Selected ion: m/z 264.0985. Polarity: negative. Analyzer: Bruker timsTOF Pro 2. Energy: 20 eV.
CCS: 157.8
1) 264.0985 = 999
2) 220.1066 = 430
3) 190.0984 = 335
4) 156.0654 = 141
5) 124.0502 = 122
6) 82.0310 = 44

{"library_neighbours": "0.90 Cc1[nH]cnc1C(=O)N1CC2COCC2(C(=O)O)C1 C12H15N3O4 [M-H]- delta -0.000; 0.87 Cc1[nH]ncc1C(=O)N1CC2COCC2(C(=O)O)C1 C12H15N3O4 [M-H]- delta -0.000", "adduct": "[M-H]-", "neutral_mass": "265.1063", "formula": "C12H15N3O4", "fragments": "220.1066 C11H14N3O2-, 190.0984 C10H12N3O-, 156.0654 C7H10NO3-, 124.0502 C5H6N3O-, 82.0310 C4H4NO-", "rdbe": "7", "smiles": "Cc1nc(C(=O)N2CC3COCC3(C(=O)O)C2)c[nH]1"}
